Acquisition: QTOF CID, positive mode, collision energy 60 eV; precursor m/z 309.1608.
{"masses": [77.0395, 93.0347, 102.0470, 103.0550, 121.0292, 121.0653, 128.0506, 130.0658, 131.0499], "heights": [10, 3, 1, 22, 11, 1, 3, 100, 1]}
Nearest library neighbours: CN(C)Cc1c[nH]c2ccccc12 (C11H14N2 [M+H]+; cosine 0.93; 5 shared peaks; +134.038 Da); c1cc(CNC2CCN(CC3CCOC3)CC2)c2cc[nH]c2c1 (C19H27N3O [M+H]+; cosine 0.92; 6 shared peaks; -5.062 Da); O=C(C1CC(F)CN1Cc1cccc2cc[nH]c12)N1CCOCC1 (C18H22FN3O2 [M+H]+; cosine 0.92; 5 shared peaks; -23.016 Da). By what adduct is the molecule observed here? [M+H]+. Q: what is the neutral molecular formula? C19H20N2O2. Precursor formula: C19H21N2O2+. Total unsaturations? 11. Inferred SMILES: CCOc1ccccc1C(=O)N(C)Cc1cccc2[nH]ccc12.
